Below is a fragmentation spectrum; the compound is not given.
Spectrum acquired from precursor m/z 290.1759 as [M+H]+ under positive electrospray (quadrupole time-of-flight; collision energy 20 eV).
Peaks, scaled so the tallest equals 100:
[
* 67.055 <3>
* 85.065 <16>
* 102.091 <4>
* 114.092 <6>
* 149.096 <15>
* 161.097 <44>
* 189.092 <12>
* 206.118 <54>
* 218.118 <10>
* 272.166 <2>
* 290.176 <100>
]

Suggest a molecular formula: C17H23NO3
Any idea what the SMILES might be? O=C(COc1ccc2c(c1)CCCC2)NC1CCOCC1
Known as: N-(oxan-4-yl)-2-(5,6,7,8-tetrahydronaphthalen-2-yloxy)acetamide
